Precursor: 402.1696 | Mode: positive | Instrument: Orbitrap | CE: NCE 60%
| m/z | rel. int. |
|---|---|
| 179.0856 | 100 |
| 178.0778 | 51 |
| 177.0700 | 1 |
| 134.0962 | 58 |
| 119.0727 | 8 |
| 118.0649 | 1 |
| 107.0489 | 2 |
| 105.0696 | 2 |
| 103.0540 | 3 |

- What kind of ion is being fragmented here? [M+H]+
- Which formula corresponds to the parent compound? C25H23NO4
- Fragment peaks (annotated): 179.0856 C14H11+, 178.0778 C14H10+, 134.0962 C9H12N+
- Substructures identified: carboxylic acid; carbamate; benzene ring
- Annotated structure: CN(C(=O)OCC1c2ccccc2-c2ccccc21)C(Cc1ccccc1)C(=O)O
